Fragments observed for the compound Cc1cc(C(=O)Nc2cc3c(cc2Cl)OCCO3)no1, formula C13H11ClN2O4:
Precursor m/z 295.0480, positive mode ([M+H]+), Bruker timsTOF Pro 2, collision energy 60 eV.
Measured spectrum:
94.0298, 100
110.0246, 68
112.9797, 29
128.9994, 73
130.9903, 14
133.0404, 7
140.9749, 16
158.0015, 12
161.0355, 25
163.0513, 15
189.0305, 17
189.0668, 17
